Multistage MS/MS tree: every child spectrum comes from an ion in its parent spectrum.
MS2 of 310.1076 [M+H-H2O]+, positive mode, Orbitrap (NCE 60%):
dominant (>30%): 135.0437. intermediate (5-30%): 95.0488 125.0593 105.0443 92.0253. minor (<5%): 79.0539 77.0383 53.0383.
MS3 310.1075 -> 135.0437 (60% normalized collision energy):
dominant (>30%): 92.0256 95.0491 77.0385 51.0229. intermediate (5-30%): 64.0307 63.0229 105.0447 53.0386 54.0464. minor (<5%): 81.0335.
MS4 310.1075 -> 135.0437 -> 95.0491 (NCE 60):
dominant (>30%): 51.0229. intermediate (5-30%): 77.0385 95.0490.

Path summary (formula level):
C18H16NO4+ -(C10H9NO2)-> C8H7O2+ -(C2O)-> C6H7O+
{"formula": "C18H17NO5", "smiles": "COc1ccc(C(=O)NCC(O)(c2ccoc2)c2ccco2)cc1"}
